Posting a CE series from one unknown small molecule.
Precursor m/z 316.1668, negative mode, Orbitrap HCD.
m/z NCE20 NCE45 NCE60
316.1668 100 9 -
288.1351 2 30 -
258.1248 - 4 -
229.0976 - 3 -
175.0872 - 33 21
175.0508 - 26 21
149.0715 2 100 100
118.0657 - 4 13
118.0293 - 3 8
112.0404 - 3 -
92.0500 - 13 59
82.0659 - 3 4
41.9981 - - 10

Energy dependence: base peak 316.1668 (C17H22N3O3-) at low CE -> 149.0715 (C8H9N2O-) at high CE.
Ionization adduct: [M-H]-
Give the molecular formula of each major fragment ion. 288.1351 C15H18N3O3-; 175.0872 C10H11N2O-; 175.0508 C9H7N2O2-; 149.0715 C8H9N2O-; 118.0657 C8H8N-; 92.0500 C6H6N-; 41.9981 CNO-
Formula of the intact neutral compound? C17H23N3O3
Compound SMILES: C1CN(C2(C(=O)Nc3cccc(C(=O)NC)c3)CCC2)CCO1
